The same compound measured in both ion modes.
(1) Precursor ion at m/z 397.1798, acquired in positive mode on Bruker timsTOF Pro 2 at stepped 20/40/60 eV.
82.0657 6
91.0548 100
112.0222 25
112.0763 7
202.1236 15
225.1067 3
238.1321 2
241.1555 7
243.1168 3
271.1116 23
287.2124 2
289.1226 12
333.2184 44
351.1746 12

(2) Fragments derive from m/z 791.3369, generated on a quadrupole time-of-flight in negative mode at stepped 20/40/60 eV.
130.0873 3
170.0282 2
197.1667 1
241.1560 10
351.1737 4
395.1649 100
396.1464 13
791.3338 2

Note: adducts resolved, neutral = 396.1725 from 397.1798 as [M+H]+; 396.1721 from 791.3369 as [2M-H]-.
1. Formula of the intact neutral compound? C19H28N2O5S
2. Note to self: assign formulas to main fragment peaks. from the [M+H]+ precursor, 351.1746 C18H27N2O3S+, 289.1226 C12H21N2O4S+, 271.1116 C12H19N2O3S+, 112.0222 C5H6NS+, 91.0548 C7H7+
3. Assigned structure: CCC(C)C(NC(=O)C1CCN(S(=O)(=O)Cc2ccccc2)CC1)C(=O)O
4. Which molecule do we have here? (2S,3S)-3-methyl-2-[(1-phenylmethanesulfonylpiperidin-4-yl)formamido]pentanoic acid
